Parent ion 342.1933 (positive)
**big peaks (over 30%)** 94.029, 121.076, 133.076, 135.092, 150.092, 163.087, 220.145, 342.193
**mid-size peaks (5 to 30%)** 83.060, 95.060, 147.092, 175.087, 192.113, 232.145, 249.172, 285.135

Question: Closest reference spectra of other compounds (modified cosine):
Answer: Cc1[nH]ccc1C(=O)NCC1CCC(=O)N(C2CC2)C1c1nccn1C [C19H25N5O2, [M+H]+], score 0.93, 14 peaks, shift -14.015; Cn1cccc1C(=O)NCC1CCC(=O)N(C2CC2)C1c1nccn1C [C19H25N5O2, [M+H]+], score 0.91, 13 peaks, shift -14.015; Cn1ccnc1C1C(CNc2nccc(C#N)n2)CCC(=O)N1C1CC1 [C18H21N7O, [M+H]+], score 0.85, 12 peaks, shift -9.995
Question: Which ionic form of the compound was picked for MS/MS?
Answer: [M+H]+
Question: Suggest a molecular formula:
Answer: C18H23N5O2
Question: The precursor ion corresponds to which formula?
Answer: C18H24N5O2+
Question: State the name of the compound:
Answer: N-{[(2S,3R)-1-cyclopropyl-2-(1-methyl-1H-imidazol-2-yl)-6-oxopiperidin-3-yl]methyl}-1H-pyrrole-3-carboxamide
Question: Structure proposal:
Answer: Cn1ccnc1C1C(CNC(=O)c2cc[nH]c2)CCC(=O)N1C1CC1
Question: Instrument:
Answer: Bruker timsTOF Pro 2
Question: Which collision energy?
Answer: stepped 20/40/60 eV
Question: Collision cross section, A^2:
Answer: 180.3
